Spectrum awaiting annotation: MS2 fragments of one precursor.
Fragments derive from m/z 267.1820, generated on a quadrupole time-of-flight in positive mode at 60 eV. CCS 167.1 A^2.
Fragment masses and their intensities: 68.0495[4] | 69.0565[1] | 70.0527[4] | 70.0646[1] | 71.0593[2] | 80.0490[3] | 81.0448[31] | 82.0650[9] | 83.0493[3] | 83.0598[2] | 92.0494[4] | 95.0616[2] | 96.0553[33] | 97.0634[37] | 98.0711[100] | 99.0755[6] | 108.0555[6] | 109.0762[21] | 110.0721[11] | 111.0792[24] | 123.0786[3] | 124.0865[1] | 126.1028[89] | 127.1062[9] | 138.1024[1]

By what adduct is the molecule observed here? [M+H]+
Composition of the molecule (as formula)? C13H22N4O2
SMILES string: C(C)(C)(C)C(=O)NCC(=O)Nc1n[nH]c(CC)c1C
So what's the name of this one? N-{[(5-ethyl-4-methyl-1H-pyrazol-3-yl)carbamoyl]methyl}-2,2-dimethylpropanamide
